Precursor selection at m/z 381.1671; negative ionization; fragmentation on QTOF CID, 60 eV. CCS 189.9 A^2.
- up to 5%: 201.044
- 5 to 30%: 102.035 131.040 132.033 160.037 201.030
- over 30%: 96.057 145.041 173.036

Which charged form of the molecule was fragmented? [M-H]-
Molecular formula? C19H22N6O3
Resolved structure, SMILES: Cc1nc(C)n(CC2CCCN2C(=O)Cn2c(=O)[nH]c(=O)c3ccccc32)n1
